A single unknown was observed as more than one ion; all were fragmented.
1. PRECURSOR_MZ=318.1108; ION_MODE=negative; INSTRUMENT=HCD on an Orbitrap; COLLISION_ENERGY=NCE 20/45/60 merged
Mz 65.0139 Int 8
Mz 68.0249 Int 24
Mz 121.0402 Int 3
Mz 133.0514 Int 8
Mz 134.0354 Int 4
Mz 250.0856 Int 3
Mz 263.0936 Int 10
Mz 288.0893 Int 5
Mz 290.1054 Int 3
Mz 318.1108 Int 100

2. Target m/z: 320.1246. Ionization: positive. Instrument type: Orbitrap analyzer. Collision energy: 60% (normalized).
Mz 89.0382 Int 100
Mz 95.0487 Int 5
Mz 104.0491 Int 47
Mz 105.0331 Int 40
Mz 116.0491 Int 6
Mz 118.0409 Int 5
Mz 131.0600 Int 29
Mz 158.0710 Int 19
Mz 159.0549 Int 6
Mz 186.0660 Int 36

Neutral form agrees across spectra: 319.1181 from 318.1108 as [M-H]-, 319.1173 from 320.1246 as [M+H]+.
{"formula": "C16H13N7O", "fragments": "from the [M-H]- precursor, 133.0514 C6H5N4-; 68.0249 C2H2N3-; 65.0139 C3HN2-", "smiles": "C(=O)(Nc1ccnc2ccnn12)c1ccc(Cn2cncn2)cc1"}
